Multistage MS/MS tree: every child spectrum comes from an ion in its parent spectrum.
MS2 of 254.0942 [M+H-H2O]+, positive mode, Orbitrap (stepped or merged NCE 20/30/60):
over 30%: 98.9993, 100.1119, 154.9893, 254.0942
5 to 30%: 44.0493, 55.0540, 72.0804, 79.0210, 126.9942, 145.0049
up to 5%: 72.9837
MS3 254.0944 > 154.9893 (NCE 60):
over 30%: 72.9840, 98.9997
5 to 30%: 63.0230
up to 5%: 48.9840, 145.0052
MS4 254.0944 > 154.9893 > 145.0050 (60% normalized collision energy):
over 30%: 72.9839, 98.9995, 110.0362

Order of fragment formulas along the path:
C13H17ClNO2+ -(C6H13N)-> C7H4ClO2+
1. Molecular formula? C13H18ClNO3
2. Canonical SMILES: CCN(CC(C)(C)O)C(=O)c1cc(Cl)ccc1O
